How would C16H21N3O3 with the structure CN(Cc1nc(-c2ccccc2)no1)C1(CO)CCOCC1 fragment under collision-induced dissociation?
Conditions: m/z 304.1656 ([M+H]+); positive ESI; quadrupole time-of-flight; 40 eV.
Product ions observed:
[77.0391] 24 [C6H5+]
[79.0545] 21 [C6H7+]
[86.0607] 3 [C4H8NO+]
[97.0655] 80 [C6H9O+]
[104.0506] 10 [C7H6N+]
[114.0918] 24 [C6H12NO+]
[115.0761] 11 [C6H11O2+]
[119.0616] 100 [C7H7N2+]
[131.0612] 19 [C8H7N2+]
[147.0561] 47 [C8H7N2O+]
[158.1186] 63 [C8H16NO2+]
